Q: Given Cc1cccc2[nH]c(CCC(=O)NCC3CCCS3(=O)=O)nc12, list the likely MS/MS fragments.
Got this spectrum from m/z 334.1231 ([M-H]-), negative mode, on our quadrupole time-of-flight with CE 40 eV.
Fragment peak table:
MZ=185.072|INT=100
MZ=157.077|INT=59
MZ=184.088|INT=49
MZ=202.098|INT=44
MZ=131.061|INT=5
MZ=90.986|INT=5
MZ=144.069|INT=4
MZ=159.093|INT=3
